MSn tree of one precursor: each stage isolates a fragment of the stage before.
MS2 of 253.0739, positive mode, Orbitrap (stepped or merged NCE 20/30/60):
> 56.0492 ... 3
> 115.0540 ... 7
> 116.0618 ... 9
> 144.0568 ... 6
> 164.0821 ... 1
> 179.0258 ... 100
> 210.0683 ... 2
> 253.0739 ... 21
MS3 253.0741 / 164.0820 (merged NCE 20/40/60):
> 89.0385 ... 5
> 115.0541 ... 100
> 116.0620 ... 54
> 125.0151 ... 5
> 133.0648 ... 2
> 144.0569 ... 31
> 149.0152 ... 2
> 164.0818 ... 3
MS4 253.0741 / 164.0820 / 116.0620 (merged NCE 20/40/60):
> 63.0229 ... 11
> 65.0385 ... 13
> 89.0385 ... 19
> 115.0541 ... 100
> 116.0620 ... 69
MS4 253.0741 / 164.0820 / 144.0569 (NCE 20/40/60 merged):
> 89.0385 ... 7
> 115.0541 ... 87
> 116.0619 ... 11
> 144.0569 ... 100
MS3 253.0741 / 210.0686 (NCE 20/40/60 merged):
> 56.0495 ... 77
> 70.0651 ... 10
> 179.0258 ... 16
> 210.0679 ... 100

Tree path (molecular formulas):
C12H14ClN2O2+, minus CHNO gives C11H13ClNO+
Q: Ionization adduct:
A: [M+H]+
Q: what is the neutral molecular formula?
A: C12H13ClN2O2
Q: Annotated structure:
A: CN1C(=O)NC2CC1(C)Oc1ccc(Cl)cc12
